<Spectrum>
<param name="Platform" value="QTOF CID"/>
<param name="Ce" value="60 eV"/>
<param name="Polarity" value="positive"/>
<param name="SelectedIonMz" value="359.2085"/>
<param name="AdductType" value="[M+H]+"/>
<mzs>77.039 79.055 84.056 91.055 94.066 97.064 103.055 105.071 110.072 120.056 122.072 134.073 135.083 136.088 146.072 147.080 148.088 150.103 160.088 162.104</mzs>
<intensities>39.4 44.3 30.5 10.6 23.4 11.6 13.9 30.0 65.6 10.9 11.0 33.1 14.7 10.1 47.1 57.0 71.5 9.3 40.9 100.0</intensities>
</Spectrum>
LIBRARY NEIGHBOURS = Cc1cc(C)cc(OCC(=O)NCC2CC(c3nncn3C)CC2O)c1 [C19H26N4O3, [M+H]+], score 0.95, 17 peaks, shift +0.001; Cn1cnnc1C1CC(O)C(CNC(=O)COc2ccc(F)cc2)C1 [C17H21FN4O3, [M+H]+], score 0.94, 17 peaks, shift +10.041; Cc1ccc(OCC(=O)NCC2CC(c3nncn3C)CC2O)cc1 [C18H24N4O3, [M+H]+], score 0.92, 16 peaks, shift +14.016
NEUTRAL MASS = 358.2005
CANDIDATE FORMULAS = C13H32Cl2N6O (-0.7 ppm), C19H26N4O3 (+2.0 ppm), C14H27ClN8O (+4.4 ppm), C16H30N4O3S (-7.4 ppm), C24H26N2O (-9.2 ppm); 44 CHNOPSFCl formulas within 10 ppm
FORMULA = C19H26N4O3
PRECURSOR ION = C19H27N4O3+
FRAGMENTS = 162.104 C9H12N3+, 148.088 C8H10N3+, 147.080 C10H11O+, 146.072 C8H8N3+, 110.072 C5H8N3+
DIAGNOSTIC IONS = 77.039 = phenyl
GROUPS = amide; alcohol; benzene ring
SMILES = CCc1ccc(OCC(=O)NCC2CC(c3nncn3C)CC2O)cc1
